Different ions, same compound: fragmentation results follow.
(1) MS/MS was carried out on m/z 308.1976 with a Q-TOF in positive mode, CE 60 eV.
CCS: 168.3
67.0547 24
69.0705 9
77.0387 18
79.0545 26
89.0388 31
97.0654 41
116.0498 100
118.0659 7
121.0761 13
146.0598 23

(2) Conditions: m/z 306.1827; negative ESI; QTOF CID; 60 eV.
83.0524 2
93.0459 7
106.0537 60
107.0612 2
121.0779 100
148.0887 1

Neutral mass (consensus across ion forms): 307.1903 from 308.1976 as [M+H]+, 307.1900 from 306.1827 as [M-H]-
- Which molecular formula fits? C16H25N3O3
- What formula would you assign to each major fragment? from the [M+H]+ precursor, 116.0498 C8H6N+; 97.0654 C6H9O+; 79.0545 C6H7+; 77.0387 C6H5+; 67.0547 C5H7+
- Structure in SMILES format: COCC1(C(=O)N2CCC(c3ncc[nH]3)CC2)CCOCC1
